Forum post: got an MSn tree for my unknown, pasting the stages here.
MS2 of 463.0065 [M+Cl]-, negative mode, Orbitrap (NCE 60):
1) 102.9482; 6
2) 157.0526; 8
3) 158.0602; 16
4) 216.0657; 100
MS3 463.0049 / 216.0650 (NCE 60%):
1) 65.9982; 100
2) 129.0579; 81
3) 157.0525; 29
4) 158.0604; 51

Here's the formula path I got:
C20H17BrClN2O4-, minus C8H7BrClNO gives C12H10NO3-
What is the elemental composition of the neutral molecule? C20H17BrN2O4. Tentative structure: COC(=O)c1cc(OCC(=O)Nc2ccc(Br)cc2)c2cc(C)ccc2n1.
